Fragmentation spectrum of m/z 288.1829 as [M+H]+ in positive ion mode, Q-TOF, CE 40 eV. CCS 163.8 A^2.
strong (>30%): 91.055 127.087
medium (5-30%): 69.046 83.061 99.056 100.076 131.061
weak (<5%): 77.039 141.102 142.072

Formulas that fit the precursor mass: C12H22FN5O2 (-0.5 ppm), C15H21N5O (+3.5 ppm), C9H23F2N5O3 (-4.4 ppm); 10 CHNOPSFCl formulas within 10 ppm. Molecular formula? C15H21N5O. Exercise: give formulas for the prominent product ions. 142.072 C4H8N5O+, 100.076 C5H10NO+, 91.055 C7H7+. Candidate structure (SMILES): c1ccc(CCCn2nnnc2N2CCCOCC2)cc1.
